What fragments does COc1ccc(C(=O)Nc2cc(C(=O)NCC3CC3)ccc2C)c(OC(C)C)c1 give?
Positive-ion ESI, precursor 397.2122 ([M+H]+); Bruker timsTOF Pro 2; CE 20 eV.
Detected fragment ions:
355.1663 100 C20H23N2O4+
205.1344 52 C12H17N2O+
284.0922 35 C16H14NO4+
397.2131 30 C23H29N2O4+
193.0869 18 C11H13O3+
326.1395 12 C19H20NO4+
151.0400 8 C8H7O3+
301.1180 4 C16H17N2O4+
134.0605 3 C8H8NO+
